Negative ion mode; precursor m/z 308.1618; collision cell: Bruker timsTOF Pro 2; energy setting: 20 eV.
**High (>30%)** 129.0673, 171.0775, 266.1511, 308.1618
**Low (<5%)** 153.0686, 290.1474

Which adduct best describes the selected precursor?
[M-H]-
Formula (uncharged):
C15H23N3O4
List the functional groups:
amide, alcohol, pyrrolidine
Connectivity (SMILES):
CCc1noc(CC)c1CNC(=O)C1CC(O)CN1C(C)=O
